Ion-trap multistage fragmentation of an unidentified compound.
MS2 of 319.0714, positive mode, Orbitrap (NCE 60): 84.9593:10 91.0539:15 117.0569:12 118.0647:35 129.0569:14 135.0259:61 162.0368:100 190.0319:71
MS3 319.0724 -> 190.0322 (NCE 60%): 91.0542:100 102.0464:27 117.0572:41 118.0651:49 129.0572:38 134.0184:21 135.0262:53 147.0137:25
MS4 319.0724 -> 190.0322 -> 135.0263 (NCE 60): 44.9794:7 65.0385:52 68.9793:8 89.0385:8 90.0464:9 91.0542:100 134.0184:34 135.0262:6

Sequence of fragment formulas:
C13H14F3N2O2S+ -(C3H6F3NO)-> C10H8NOS+ -(C2HNO)-> C8H7S+
adduct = [M+H]+
formula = C13H13F3N2O2S
smiles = Cc1ccc(-c2c[nH]cc2C(=O)NCC(O)C(F)(F)F)s1
